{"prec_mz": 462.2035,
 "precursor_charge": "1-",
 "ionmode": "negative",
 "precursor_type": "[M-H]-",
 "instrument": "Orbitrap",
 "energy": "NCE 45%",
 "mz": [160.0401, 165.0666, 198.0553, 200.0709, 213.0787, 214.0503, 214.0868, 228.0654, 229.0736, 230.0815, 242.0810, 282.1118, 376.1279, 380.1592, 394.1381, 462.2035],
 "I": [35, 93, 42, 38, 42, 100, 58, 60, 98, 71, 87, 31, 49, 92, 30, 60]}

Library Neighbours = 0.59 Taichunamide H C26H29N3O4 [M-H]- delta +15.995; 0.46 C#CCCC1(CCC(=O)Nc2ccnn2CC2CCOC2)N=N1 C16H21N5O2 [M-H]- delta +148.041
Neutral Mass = 463.2107
Formula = C26H29N3O5
Fragments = 380.1592 C21H22N3O4-, 242.0810 C14H12NO3-, 229.0736 C13H11NO3-, 214.0503 C12H8NO3-, 165.0666 C8H9N2O2-
Class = Benzopyrans / 1-benzopyrans
Smiles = CC1(C)C=Cc2c(ccc3c2[N+]([O-])=C2C3(O)CC34NC(=O)C5(CCCN5C3=O)CC4C2(C)C)O1
Name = (-)-Notoamide U
Main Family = Trichocomaceae
